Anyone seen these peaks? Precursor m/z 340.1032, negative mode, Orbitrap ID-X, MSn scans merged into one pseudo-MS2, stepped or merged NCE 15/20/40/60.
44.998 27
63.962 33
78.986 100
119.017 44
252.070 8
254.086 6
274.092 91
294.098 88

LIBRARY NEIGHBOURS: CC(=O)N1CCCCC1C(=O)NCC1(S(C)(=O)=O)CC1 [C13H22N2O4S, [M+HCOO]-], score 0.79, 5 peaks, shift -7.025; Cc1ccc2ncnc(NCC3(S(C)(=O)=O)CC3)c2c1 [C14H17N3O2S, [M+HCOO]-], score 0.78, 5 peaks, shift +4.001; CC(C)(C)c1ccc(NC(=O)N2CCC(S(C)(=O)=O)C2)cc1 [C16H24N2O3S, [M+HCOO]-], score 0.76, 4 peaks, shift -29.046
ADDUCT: [M+HCOO]-
NEUTRAL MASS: 295.1054
FORMULA: C12H19F2NO3S
NEUTRAL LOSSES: CH2O2 (formic acid from the adduct) to 294.098
GROUPS: amide; sulfone
SMILES: CS(=O)(=O)C1(CNC(=O)C2CCCC(F)(F)C2)CC1
